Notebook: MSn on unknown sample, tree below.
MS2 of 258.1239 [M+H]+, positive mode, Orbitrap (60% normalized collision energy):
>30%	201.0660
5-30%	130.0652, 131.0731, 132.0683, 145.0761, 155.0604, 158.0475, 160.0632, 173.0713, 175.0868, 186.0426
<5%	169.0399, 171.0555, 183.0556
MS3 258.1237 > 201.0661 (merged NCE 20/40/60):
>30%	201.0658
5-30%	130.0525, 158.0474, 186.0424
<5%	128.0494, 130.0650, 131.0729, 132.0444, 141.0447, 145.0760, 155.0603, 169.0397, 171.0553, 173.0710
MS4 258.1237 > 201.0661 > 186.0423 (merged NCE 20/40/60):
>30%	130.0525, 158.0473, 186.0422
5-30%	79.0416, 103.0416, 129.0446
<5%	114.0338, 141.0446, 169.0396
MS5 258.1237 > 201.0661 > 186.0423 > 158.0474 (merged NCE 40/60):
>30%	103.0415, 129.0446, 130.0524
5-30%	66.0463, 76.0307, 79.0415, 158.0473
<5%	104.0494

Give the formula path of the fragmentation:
C14H16N3O2+ -(C3H7N)-> C11H9N2O2+ -(CH3)-> C10H6N2O2+ -(CO)-> C9H6N2O+
FORMULA: C14H15N3O2
SMILES: Cn1c(=O)ccc2ccc(NC(=O)NC3CC3)cc21
